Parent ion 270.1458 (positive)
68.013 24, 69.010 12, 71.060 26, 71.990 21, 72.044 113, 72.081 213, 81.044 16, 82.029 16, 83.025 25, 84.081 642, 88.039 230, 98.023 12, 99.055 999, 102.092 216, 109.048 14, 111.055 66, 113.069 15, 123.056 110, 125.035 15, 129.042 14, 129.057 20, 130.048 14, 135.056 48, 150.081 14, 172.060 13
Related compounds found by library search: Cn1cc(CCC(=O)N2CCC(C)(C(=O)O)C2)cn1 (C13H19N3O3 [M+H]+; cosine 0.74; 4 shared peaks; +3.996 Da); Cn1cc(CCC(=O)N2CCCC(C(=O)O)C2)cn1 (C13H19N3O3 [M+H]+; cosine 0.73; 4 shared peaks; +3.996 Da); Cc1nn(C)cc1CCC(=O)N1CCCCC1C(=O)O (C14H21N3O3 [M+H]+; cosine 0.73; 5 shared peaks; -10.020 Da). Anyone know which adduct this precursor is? [M+H]+. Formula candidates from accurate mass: C15H18F3N (-2.3 ppm), C12H19N3O4 (+3.6 ppm), C12H20ClN5 (-8.2 ppm), C9H23N3O4S (-8.9 ppm); 16 CHNOPSFCl formulas within 10 ppm. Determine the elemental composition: C12H19N3O4. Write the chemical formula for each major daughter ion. 102.092 C5H12NO+, 99.055 C4H7N2O+, 88.039 C3H6NO2+, 84.081 C5H10N+, 72.081 C4H10N+. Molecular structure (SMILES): CCCC(NCCC(=O)Nc1cc(C)on1)C(=O)O. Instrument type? Bruker timsTOF Pro 2. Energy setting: 60 eV. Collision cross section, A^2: 165.8.
